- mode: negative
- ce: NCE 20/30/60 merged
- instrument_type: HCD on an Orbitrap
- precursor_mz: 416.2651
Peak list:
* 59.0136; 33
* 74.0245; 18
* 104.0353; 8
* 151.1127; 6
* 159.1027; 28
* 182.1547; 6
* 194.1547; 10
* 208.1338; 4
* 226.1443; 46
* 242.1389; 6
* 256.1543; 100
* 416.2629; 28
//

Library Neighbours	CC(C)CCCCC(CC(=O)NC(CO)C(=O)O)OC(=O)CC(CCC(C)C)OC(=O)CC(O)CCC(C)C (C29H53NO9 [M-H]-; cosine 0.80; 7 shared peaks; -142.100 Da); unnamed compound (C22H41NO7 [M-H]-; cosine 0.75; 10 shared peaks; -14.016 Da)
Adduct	[M-H]-
Neutral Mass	417.2727
Candidate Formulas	C21H39NO7 (-0.7 ppm), C14H36FN7O6 (+3.0 ppm), C14H37ClFN9O2 (-4.6 ppm); 17 CHNOPSFCl formulas within 5 ppm
Formula	C21H39NO7
Precursor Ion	C21H38NO7-
Fragments	256.1543 C13H22NO4-; 226.1443 C12H20NO3-; 194.1547 C12H20NO-; 159.1027 C8H15O3-; 151.1127 C10H15O-; 104.0353 C3H6NO3-; 74.0245 C2H4NO2-; 59.0136 C2H3O2-
Class	Amino acids, peptides, and analogues
Smiles	CC(C)CCCCC(CC(=O)NC(CO)C(=O)O)OC(=O)CC(O)CCC(C)C
